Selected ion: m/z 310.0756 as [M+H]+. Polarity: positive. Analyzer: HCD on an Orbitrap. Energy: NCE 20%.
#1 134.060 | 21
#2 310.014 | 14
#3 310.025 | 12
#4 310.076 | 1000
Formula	C15H11N5OS
Precursor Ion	C15H12N5OS+
Smiles	COc1cccc(-c2nnc3sc(-c4cccnc4)nn23)c1
